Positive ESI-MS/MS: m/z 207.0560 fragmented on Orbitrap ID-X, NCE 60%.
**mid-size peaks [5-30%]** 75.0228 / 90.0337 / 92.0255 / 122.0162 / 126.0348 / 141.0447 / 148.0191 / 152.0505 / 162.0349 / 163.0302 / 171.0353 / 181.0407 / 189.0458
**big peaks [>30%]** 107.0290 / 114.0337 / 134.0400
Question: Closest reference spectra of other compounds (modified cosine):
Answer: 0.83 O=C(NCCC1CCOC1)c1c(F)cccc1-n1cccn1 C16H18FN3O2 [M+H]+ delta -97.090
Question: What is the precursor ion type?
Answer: [M+H]+
Question: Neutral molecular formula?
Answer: C10H7FN2O2
Question: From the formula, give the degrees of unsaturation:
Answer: 8
Question: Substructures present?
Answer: carboxylic acid, benzene ring, pyrazole, aryl fluoride
Question: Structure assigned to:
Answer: 2-fluoro-6-(1H-pyrazol-1-yl)benzoic acid
Question: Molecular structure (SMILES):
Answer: O=C(O)c1c(F)cccc1-n1cccn1
